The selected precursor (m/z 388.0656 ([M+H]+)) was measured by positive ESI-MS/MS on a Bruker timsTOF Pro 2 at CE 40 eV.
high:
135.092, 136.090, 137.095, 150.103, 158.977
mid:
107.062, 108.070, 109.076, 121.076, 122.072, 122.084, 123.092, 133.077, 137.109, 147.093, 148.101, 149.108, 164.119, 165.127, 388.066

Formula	C16H19Cl2N3O2S
Groups	sulfonamide, benzene ring, pyrazole, aryl chloride
Name	1-(2,4-dichlorophenyl)-N-methyl-N-(1-methyl-4,5,6,7-tetrahydro-1H-indazol-4-yl)methanesulfonamide
Smiles	CN(C1CCCc2c1cnn2C)S(=O)(=O)Cc1ccc(Cl)cc1Cl
